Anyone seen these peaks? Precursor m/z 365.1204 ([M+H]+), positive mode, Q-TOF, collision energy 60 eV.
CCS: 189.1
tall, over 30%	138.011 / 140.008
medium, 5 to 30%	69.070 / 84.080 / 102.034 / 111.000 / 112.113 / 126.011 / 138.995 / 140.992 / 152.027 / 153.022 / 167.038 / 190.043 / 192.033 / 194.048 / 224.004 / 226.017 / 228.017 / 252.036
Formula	C17H21ClN4OS
Name	2-{[5-(2-chlorophenyl)-4-methyl-4H-1,2,4-triazol-3-yl]sulfanyl}-N-cyclopentylpropanamide
Smiles	C1CCCC1NC(=O)C(C)Sc1nnc(-c2ccccc2Cl)n1C
